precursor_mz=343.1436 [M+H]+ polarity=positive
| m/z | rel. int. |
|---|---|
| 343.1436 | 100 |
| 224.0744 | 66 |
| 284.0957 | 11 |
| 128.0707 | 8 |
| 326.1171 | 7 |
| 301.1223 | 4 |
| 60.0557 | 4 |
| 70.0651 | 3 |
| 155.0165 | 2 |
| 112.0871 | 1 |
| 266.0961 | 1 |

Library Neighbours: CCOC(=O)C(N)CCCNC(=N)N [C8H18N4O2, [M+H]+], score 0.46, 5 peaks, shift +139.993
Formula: C14H22N4O4S
Class: Amino acids, peptides, and analogues
Smiles: c1(S(=O)(=O)NC(CCCN=C(N)N)C(=O)OC)ccc(C)cc1
Name: Tame
Instrument: Orbitrap ID-X
Collision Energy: NCE 20%
